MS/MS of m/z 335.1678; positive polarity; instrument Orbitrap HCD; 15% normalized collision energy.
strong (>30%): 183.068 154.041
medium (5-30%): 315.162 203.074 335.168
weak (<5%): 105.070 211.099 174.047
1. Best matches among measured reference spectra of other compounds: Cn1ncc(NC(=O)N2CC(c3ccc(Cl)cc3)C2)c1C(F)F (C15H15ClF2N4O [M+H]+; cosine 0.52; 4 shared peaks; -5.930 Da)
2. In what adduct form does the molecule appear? [M+H]+
3. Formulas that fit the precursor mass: C17H20F2N4O (0.0 ppm), C20H19FN4 (+3.4 ppm), C10H17F3N10 (+4.6 ppm), C14H26F4O2S (+4.7 ppm); 20 CHNOPSFCl formulas within 5 ppm
4. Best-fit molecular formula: C17H20F2N4O
5. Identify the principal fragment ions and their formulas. 315.162 C17H20FN4O+; 203.074 C7H9F2N4O+; 183.068 C7H8FN4O+; 154.041 C6H5FN3O+
6. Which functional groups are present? urea, benzene ring, pyrazole
7. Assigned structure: c1(C2N(C(=O)Nc3cnn(C)c3C(F)F)CC2(C)C)ccccc1
